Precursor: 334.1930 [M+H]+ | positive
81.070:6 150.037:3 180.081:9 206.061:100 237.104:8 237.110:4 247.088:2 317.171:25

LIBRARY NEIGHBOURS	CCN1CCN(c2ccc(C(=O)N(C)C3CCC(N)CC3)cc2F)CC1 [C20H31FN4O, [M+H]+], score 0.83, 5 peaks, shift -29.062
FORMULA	C18H24FN3O2
FRAGMENTS	237.104 C12H14FN2O2+; 206.061 C11H9FNO2+; 81.070 C6H9+
SMILES	CN(C(=O)c1cc(N2CCCC2=O)ccc1F)C1CCC(N)CC1
INSTRUMENT	Bruker timsTOF Pro 2
COLLISION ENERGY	40 eV
CCS	200.0
